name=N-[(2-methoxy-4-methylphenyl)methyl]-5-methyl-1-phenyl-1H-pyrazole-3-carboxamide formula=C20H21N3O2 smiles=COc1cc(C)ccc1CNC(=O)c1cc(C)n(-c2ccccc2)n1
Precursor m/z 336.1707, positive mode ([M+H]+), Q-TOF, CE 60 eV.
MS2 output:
m/z:185.0718; ab:154 | m/z:142.0541; ab:85 | m/z:135.0812; ab:80 | m/z:130.0665; ab:23 | m/z:116.0504; ab:28 | m/z:105.0707; ab:999 | m/z:103.0551; ab:277 | m/z:79.0554; ab:277 | m/z:77.0398; ab:276
Collision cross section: 273.1
